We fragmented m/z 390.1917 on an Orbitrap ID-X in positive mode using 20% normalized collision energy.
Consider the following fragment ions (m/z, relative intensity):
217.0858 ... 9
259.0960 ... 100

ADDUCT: [M+H]+
CANDIDATE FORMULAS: C14H33ClN3O5P (-0.5 ppm), C21H27NO6 (+1.5 ppm), C17H31F4NS2 (+2.6 ppm), C16H28ClN5O4 (+3.7 ppm), C16H29Cl2N7 (-4.4 ppm); 41 CHNOPSFCl formulas within 5 ppm
FORMULA: C21H27NO6
PRECURSOR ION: C21H28NO6+
FRAGMENTS: 259.0960 C15H15O4+, 217.0858 C13H13O3+
CLASS: Amino acids, peptides, and analogues
GROUPS: carboxylic acid, amide, methoxy, benzene ring
SMILES: COc1ccc2c(C)c(CCC(=O)NC(CC(C)C)C(=O)O)c(=O)oc2c1C
NAME: EiM07-28543
